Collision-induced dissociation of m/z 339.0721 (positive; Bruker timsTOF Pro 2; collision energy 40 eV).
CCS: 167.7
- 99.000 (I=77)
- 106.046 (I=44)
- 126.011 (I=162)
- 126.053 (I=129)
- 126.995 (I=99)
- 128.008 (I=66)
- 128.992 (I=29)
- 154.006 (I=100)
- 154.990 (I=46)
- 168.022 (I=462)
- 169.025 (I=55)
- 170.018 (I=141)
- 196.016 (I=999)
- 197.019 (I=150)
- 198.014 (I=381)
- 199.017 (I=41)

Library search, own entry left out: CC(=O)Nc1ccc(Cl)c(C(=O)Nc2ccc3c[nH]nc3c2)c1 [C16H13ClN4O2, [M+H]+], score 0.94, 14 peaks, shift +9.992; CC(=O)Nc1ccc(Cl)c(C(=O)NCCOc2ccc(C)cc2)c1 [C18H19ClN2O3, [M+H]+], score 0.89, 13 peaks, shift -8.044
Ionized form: [M+H]+
What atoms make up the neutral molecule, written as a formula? C13H14ClF3N2O3
Q: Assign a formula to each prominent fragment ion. 196.016 C9H7ClNO2+, 168.022 C8H7ClNO+, 126.011 C6H5ClN+
Substructures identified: amide, alcohol, benzene ring, trifluoromethyl, aryl chloride
Compound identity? 2-chloro-5-acetamido-N-(2-hydroxyethyl)-N-(2,2,2-trifluoroethyl)benzamide
Propose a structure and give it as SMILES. C(C)(=O)Nc1ccc(Cl)c(C(=O)N(CCO)CC(F)(F)F)c1
